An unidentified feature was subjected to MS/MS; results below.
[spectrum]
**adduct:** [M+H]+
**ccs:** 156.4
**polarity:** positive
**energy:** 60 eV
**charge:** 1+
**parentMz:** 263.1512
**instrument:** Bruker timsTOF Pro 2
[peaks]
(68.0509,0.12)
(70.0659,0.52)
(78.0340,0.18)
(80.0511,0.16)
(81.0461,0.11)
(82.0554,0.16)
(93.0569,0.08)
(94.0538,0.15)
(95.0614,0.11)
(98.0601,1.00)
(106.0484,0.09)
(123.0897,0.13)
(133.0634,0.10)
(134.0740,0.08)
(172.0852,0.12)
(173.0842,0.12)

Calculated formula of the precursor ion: C13H19N4O2+. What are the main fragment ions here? 98.0601 C5H8NO+, 78.0340 C5H4N+, 70.0659 C4H8N+. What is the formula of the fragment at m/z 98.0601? C5H8NO+. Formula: C13H18N4O2. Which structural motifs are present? amide, lactam, pyridine. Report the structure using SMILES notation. CN(C)c1ncccc1NC(=O)CN1CCCC1=O.
